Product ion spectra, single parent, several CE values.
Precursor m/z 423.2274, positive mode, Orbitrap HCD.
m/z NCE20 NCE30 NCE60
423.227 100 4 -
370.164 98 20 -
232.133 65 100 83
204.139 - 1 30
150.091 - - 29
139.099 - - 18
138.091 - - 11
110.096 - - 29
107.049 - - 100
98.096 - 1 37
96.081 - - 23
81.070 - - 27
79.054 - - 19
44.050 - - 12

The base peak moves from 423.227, C25H31N2O4+, at the lowest energy to 107.049, C7H7O+, at the highest.
In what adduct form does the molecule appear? [M+H]+. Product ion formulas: 232.133 C14H18NO2+, 204.139 C13H18NO+, 150.091 C9H12NO+, 139.099 C8H13NO+, 138.091 C8H12NO+, 110.096 C7H12N+, 107.049 C7H7O+, 98.096 C6H12N+. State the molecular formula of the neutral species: C25H30N2O4. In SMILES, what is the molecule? O=C(COc1ccccc1)N1CCCC(COc2ccc(C(=O)N3CCCC3)cc2)C1. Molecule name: 2-PHENOXY-1-(3-{[4-(PYRROLIDINE-1-CARBONYL)PHENOXY]METHYL}PIPERIDIN-1-YL)ETHAN-1-ONE.
